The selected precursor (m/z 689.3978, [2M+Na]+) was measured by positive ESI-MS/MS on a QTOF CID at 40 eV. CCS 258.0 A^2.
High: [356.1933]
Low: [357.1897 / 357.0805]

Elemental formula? C18H27N3O3. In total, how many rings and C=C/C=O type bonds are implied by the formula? 7.
